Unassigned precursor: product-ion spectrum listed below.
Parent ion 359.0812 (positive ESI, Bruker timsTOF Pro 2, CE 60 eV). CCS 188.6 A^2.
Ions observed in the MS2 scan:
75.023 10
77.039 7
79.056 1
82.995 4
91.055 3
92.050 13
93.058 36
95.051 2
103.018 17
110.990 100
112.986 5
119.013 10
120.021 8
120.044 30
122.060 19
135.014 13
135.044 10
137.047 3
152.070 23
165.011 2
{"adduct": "[M+H]+", "formula": "C16H14N4O4S", "smiles": "COC(=O)c1ccc(NC(=O)NCc2noc(-c3cccs3)n2)cc1"}
